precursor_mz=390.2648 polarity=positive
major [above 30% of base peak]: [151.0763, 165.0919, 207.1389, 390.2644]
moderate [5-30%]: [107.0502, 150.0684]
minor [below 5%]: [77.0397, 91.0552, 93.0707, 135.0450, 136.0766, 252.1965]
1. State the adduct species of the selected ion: [M+H]+
2. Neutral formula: C23H35NO4
3. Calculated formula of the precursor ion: C23H36NO4+
4. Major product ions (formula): 207.1389 C13H19O2+; 165.0919 C10H13O2+; 151.0763 C9H11O2+
5. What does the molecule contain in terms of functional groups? amide; methoxy; benzene ring; pyrrolidine
6. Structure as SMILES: CCOC1CC2(CCN(C(=O)C(CC)(CC)c3ccc(OC)c(OC)c3)C2)C1
7. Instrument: Bruker timsTOF Pro 2
8. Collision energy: 20/40/60 eV combined
9. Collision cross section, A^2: 194.3
